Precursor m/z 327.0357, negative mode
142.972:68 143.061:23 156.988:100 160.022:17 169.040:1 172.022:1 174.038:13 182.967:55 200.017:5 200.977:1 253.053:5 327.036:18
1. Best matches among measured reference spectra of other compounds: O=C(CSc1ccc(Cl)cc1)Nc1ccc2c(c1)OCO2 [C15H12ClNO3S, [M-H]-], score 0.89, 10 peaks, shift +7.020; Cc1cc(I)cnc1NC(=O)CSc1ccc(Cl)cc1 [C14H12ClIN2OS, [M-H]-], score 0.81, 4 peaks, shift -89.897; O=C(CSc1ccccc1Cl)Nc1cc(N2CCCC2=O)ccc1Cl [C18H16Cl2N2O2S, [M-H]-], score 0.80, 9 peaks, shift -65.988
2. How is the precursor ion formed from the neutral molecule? [M-H]-
3. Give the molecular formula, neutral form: C17H13ClN2OS
4. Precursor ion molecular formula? C17H12ClN2OS-
5. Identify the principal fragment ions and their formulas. 182.967 C8H4ClOS-, 156.988 C7H6ClS-, 142.972 C6H4ClS-
6. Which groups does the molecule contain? amide; thioether; benzene ring; pyridine; aryl chloride
7. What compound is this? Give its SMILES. O=C(CSc1ccc(Cl)cc1)Nc1cccc2ncccc12
8. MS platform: Orbitrap ID-X
9. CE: NCE 30
